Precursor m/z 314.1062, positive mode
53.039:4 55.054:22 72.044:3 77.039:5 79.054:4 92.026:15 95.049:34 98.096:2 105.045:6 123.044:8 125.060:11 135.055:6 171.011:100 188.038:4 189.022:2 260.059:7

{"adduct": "[M+H]+", "candidate_formulas": "C9H18Cl2FN7 (+1.4 ppm), C14H19NO5S (+1.7 ppm), C16H16N3O2P (+2.9 ppm); 24 CHNOPSFCl formulas within 5 ppm", "formula": "C14H19NO5S", "fragments": "260.059 C10H14NO5S+; 171.011 C7H7O3S+; 125.060 C7H9O2+; 123.044 C7H7O2+; 95.049 C6H7O+; 92.026 C6H4O+; 77.039 C6H5+; 55.054 C4H7+", "diagnostic_ions": "77.039 = phenyl", "smiles": "COc1ccc(S(=O)(=O)NC(=O)C(C)OCC2CC2)cc1", "instrument": "Orbitrap ID-X", "collision_energy": "NCE 15/20/60 merged"}
